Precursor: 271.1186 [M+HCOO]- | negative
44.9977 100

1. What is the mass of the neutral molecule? 226.1205
2. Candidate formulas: C10H20F2OS (+0.5 ppm), C12H18O4 (-0.5 ppm), C7H19ClN4O2 (+3.3 ppm); 4 CHNOPSFCl formulas within 5 ppm
3. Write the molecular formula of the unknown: C12H18O4
4. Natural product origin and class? Terpenoids > Meroterpenoids > Miscellaneous meroterpenoids
5. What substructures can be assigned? ketone, alcohol
6. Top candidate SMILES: CC(C)(O)C=CC1=CC(=O)C(C)(O)CC1O
7. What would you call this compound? acremine A
8. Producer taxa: Myceliophthora lutea, Acremonium byssoides
9. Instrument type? Orbitrap ID-X
10. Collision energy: 60% (normalized)
